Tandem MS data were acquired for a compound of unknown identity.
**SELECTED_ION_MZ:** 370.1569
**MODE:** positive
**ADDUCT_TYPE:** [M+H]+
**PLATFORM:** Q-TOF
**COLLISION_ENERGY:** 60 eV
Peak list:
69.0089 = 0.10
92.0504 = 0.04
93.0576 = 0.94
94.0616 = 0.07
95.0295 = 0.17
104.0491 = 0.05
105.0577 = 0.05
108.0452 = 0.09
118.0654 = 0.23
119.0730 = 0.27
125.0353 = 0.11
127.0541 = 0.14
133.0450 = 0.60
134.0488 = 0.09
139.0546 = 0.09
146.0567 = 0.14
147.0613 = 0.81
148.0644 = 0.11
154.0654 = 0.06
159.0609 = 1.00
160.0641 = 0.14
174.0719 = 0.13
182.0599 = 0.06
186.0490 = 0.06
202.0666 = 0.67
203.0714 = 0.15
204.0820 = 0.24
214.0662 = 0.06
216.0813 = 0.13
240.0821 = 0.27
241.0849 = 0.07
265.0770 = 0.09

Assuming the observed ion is [M+H]+, M is 370.1569 - 1.0073 = 369.1496 Da.
Filtering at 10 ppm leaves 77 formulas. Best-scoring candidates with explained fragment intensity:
C13H20FN9OS +0.2 ppm, 94%
C17H21F2N3O4 -1.1 ppm, 91%
C20H20FN3O3 +2.0 ppm, 99%
C15H21ClFN7O +4.4 ppm, 92%
C14H21FN7O2P +4.8 ppm, 100%
Result: C20H20FN3O3 (+2.0 ppm, RDBE 12). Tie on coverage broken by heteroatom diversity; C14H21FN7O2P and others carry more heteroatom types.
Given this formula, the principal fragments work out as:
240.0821 C15H11FNO+, loss of C5H10N2O2
202.0666 C12H9FNO+, loss of C8H12N2O2
159.0609 C11H8F+, loss of C9H13N3O3
119.0730 C8H9N+, loss of C12H12FN2O3
93.0576 C6H7N+, loss of C14H14FN2O3
These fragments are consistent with N-[4-(3-fluorophenoxy)phenyl]-3-[3-(propan-2-yl)-1,2,4-oxadiazol-5-yl]propanamide, C20H20FN3O3 (N(C(=O)CCc1nc(C(C)C)no1)c1ccc(Oc2cccc(F)c2)cc1).
